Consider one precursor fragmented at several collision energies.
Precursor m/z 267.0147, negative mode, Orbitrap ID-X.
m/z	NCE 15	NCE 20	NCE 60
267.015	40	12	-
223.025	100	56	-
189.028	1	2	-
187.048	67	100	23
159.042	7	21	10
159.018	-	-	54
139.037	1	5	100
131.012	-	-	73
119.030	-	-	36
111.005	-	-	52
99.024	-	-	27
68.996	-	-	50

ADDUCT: [M-H]-
FORMULA: C9H8ClF3N2O2
SMILES: O=C(O)Cn1nc(C(F)(F)F)c(Cl)c1C1CC1
